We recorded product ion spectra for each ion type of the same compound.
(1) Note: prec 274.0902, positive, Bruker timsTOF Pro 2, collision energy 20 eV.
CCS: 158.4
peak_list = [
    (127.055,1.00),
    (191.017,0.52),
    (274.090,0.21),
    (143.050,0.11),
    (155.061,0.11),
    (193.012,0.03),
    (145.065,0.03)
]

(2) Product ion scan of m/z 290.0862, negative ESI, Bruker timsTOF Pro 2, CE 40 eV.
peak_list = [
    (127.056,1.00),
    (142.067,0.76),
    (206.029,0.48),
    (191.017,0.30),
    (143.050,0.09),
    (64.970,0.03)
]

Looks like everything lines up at 291.0935 from 274.0902 as [M+H-H2O]+, 291.0935 from 290.0862 as [M-H]- neutral.
Chemical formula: C15H17NO3S. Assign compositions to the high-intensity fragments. from the [M-H]- precursor, 206.029 C10H8NO2S-, 191.017 C10H7O2S-, 127.056 C10H7-, 64.970 HO2S-. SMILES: O=S(=O)(NCC1(O)CCC1)c1cccc2ccccc12.
